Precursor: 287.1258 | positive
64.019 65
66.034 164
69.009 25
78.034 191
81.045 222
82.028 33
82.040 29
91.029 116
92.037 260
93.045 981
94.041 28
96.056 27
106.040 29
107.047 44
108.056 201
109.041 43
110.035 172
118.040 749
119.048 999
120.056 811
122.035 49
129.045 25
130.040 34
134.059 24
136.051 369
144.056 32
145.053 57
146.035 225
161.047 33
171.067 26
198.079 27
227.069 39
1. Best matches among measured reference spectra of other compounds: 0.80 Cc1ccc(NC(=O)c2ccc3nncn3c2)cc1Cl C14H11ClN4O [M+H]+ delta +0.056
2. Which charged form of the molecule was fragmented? [M+H]+
3. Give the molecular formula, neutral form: C13H14N6O2
4. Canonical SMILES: COCCn1ccc(NC(=O)c2ccc3nncn3c2)n1
5. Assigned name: N-[1-(2-methoxyethyl)-1H-pyrazol-3-yl]-[1,2,4]triazolo[4,3-a]pyridine-6-carboxamide
6. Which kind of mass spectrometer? Bruker timsTOF Pro 2
7. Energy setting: 60 eV
8. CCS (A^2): 162.2
